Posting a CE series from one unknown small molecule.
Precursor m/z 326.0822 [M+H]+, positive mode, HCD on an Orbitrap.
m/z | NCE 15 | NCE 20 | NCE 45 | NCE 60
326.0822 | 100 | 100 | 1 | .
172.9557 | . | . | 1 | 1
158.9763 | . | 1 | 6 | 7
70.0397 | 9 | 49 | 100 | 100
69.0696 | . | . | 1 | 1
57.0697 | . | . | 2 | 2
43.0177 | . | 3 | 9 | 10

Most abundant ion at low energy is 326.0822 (C15H18Cl2N3O+); at high energy it is 70.0397 (C2H4N3+).
1. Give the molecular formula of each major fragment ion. 70.0397 C2H4N3+
2. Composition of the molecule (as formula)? C15H17Cl2N3O
3. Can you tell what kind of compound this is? Phenylpropanoids and polyketides / Cinnamyl alcohols
4. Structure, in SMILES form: CC(C)(C)C(O)C(=Cc1ccc(Cl)cc1Cl)n1cncn1
5. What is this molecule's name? Diniconazole
